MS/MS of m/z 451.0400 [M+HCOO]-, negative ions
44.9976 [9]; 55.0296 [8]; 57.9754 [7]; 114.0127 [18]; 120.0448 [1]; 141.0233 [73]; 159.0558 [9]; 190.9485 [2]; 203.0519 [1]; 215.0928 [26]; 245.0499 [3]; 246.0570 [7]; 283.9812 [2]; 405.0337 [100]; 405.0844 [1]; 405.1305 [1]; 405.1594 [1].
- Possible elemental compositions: C13H7FN8O7 (-0.9 ppm), C18H16Cl2N4OS (-1.0 ppm), C17H20Cl2O5S (+2.3 ppm), C20H14F3O2PS (+3.4 ppm), C10H14ClF3N6O4S (-4.9 ppm); 135 CHNOPSFCl formulas within 5 ppm
- Neutral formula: C18H16Cl2N4OS
- Identify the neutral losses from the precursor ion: CH2O2 (formic acid from the adduct) to 405.0337
- Identify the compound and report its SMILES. Cn1c(CNC(=O)c2ccccc2)nnc1SCc1ccc(Cl)c(Cl)c1
- MS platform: Orbitrap ID-X, MSn scans merged into one pseudo-MS2
- Which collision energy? NCE 15/20/40/60 merged
